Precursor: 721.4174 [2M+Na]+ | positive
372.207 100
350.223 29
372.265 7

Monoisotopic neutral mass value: 349.2154
From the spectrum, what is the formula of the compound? C22H27N3O
Instrument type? Bruker timsTOF Pro 2
Which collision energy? stepped 20/40/60 eV
CCS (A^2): 249.9
